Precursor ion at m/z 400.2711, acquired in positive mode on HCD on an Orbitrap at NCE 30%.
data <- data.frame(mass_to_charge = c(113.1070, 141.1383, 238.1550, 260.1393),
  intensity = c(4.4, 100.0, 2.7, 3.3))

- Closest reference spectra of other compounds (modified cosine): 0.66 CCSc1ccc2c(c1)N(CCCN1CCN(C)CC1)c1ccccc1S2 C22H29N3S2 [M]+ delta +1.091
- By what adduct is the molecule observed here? [M+H]+
- Proposed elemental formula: C22H33N5O2
- 2D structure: O=C(CCNC(=O)N1CCC(N2CCCC2)C1)N1CCN(c2ccccc2)CC1
